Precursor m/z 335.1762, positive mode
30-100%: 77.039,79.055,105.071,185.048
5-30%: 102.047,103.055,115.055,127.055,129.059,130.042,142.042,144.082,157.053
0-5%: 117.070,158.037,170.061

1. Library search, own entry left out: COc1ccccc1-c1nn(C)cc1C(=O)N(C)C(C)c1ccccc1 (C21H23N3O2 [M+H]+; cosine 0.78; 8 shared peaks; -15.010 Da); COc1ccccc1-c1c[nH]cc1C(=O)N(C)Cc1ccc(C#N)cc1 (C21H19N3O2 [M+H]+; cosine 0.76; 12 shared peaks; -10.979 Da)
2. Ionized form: [M+H]+
3. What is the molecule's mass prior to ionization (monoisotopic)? 334.1681
4. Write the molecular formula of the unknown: C21H22N2O2
5. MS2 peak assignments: 185.048 C11H7NO2+, 105.071 C8H9+, 103.055 C8H7+, 79.055 C6H7+, 77.039 C6H5+
6. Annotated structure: [nH]1cc(C(=O)N(C)CCc2ccccc2)c(-c2ccccc2OC)c1
7. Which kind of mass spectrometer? Bruker timsTOF Pro 2
8. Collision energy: 60 eV
9. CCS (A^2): 177.5
